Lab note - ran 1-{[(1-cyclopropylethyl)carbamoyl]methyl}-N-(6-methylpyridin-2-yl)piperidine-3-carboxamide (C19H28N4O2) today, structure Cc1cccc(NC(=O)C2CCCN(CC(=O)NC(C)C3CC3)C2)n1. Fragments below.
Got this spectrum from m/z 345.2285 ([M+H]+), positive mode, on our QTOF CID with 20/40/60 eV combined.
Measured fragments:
92.0507 [5%] [C6H6N+]; 96.0820 [5%] [C6H10N+]; 109.0772 [14%] [C6H9N2+]; 121.0770 [13%] [C7H9N2+]; 124.0767 [42%] [C7H10NO+]; 152.0717 [17%] [C8H10NO2+]; 232.1456 [7%] [C13H18N3O+]; 345.2294 [100%] [C19H29N4O2+]
Collision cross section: 188.2
